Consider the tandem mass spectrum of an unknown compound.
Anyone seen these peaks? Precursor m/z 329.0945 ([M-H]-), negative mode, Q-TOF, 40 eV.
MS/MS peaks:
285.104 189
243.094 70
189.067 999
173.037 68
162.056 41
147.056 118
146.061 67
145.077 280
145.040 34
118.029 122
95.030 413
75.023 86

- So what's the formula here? C17H15FN2O4
- Annotated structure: O=C(CC(=O)O)NCc1cccc(NC(=O)c2cccc(F)c2)c1
